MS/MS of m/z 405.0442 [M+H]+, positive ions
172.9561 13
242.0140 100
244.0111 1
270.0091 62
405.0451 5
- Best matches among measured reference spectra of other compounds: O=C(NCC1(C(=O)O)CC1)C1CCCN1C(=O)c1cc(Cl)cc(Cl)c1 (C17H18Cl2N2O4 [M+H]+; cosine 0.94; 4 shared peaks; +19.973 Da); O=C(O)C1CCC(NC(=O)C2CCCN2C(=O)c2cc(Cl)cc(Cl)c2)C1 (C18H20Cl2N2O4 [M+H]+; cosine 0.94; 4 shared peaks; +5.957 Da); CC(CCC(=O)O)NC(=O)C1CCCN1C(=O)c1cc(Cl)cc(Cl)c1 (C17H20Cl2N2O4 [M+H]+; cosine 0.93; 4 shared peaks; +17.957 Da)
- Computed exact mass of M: 404.0364
- Which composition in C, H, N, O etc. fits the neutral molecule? C16H18Cl2N2O4S
- Neutral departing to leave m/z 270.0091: C4H9NO2S
- Annotated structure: O=C(NC1CCS(=O)(=O)C1)C1CCCN1C(=O)c1ccc(Cl)c(Cl)c1
- MS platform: Bruker timsTOF Pro 2
- Collision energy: 20 eV
- CCS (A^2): 195.3
